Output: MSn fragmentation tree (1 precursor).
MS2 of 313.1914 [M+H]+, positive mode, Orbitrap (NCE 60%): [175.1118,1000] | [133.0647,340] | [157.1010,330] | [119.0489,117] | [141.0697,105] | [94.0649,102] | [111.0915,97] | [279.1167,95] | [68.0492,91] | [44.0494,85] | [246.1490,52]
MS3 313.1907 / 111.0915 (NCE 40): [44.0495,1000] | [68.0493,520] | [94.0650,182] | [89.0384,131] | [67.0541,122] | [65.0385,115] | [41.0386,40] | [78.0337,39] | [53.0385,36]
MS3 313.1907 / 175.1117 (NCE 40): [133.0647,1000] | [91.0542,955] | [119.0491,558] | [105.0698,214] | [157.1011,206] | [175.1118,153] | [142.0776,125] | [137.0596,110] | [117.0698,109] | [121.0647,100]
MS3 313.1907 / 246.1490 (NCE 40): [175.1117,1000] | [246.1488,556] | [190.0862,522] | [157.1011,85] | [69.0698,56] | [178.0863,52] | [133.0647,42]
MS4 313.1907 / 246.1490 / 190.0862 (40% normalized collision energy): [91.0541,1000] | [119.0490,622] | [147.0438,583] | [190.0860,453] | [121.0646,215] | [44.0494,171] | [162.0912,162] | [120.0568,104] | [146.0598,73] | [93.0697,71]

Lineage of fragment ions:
C19H25N2O2+, minus C13H14O2 gives C6H11N2+
C19H25N2O2+, minus C7H10N2O gives C12H15O+
C19H25N2O2+, minus C4H5N gives C15H20NO2+, minus C4H8 gives C11H12NO2+
Which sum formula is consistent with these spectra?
C19H24N2O2
Structural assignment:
CC1(C)CCc2cc(CC(=O)NCCn3cccc3)ccc2O1
